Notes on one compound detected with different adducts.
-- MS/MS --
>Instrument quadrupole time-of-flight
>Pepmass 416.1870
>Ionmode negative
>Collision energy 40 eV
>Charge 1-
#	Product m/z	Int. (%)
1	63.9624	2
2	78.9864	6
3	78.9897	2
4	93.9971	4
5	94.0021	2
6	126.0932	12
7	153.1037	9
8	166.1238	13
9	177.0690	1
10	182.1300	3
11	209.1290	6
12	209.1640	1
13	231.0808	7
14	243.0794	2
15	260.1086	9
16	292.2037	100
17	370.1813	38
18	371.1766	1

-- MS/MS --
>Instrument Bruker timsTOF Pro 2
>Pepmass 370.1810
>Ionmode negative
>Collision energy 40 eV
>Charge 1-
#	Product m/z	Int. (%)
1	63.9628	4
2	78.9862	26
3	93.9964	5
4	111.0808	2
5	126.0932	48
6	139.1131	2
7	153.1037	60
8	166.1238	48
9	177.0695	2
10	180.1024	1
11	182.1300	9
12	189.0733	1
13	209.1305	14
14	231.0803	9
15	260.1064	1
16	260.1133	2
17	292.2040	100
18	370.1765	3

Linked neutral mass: 371.1888 from 416.1870 as [M+HCOO]-; 371.1883 from 370.1810 as [M-H]-
1. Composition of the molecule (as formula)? C17H29N3O4S
2. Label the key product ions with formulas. from the [M+HCOO]- precursor, 370.1813 C17H28N3O4S-; 292.2037 C16H26N3O2-; 166.1238 C10H16NO-; 153.1037 C8H13N2O-; 126.0932 C7H12NO-
3. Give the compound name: 1-cyclohexanecarbonyl-N-[(1-methanesulfonylpyrrolidin-3-yl)methyl]azetidine-3-carboxamide
4. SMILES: CS(=O)(=O)N1CCC(CNC(=O)C2CN(C(=O)C3CCCCC3)C2)C1
